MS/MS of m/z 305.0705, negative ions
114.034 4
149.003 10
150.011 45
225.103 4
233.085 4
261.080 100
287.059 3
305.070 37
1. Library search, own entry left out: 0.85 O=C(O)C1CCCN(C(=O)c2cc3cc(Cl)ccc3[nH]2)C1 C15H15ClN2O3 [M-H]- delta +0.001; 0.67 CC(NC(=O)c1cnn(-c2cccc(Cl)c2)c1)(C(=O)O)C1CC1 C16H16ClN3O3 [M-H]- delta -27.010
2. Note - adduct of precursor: [M-H]-
3. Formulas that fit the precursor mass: C15H15ClN2O3 (+2.1 ppm), C13H14N4O3S (-2.9 ppm), C21H10N2O (-5.0 ppm), C16H10N4O3 (+8.1 ppm); 68 CHNOPSFCl formulas within 10 ppm
4. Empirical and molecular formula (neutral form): C15H15ClN2O3
5. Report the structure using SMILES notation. O=C(O)C1CCCCN1C(=O)c1cc2cc(Cl)ccc2[nH]1
6. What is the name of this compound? (2R)-1-(5-chloro-1H-indole-2-carbonyl)piperidine-2-carboxylic acid
7. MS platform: Bruker timsTOF Pro 2
8. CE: stepped 20/40/60 eV
9. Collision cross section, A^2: 169.7
